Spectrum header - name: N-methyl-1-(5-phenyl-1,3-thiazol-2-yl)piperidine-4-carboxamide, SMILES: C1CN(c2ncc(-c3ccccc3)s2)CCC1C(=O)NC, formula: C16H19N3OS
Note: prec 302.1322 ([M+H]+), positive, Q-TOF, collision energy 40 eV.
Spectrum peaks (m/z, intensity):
+ [≤ 5 %]: 135.0270 242.0870 253.0785 | ++ [5–30 %]: 191.0454 215.0642 271.0903 | +++ [> 30 %]: 189.0487 243.0951
